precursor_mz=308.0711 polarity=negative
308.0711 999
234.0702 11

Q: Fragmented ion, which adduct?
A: [M-H]-
Q: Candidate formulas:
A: C13H15N3O4S (+0.2 ppm), C13H13ClFN5O (-2.9 ppm), C16H14F3NS (-4.9 ppm); 28 CHNOPSFCl formulas within 5 ppm
Q: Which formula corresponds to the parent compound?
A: C13H15N3O4S
Q: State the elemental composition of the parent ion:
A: C13H14N3O4S-
Q: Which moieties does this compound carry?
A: alcohol; sulfonamide; benzene ring; piperidine
Q: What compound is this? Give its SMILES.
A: O=c1cnc2cc(S(=O)(=O)N3CCCC(O)C3)ccc2[nH]1
Q: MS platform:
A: Orbitrap ID-X
Q: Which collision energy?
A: 20% (normalized)
